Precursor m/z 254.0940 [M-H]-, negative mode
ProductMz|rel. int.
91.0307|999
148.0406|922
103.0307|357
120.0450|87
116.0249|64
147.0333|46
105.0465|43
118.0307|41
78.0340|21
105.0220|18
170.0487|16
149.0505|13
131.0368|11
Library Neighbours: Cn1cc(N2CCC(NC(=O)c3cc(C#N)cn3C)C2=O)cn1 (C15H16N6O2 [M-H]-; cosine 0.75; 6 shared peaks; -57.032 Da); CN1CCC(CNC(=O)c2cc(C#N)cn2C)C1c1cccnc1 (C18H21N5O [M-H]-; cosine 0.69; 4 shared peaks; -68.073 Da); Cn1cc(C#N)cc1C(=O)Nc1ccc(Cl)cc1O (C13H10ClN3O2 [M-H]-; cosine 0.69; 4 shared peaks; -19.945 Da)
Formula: C14H13N3O2
Fragments: 148.0406 C8H6NO2-; 120.0450 C7H6NO-; 116.0249 C6H2N3-; 103.0307 C6H3N2-; 91.0307 C5H3N2-
Smiles: c1(O)cccc(C)c1NC(=O)c1cc(C#N)cn1C
Instrument: Bruker timsTOF Pro 2
Collision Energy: 60 eV
Ccs: 157.7
